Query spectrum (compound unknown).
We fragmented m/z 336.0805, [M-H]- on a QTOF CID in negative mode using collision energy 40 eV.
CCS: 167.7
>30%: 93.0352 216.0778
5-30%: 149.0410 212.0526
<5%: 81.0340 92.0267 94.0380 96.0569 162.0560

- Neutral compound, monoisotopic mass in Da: 337.0874
- Looking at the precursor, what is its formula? C15H12F2N3O4-
- Top-ranked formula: C15H13F2N3O4
- Annotated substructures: carboxylic acid; amide; benzene ring; pyrazole
- Predicted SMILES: O=C(O)Cn1ccc(NC(=O)c2ccc(OC3CC3(F)F)cc2)n1
